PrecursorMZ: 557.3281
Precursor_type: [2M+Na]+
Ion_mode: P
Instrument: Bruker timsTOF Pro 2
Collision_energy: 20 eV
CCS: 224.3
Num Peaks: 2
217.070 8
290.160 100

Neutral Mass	267.1695
Formula	C12H21N5O2
Fragments	217.070 C8H10N4NaO2+
Smiles	O=C(Nc1c(OC)ncnc1N(C)C)N(CC)CC
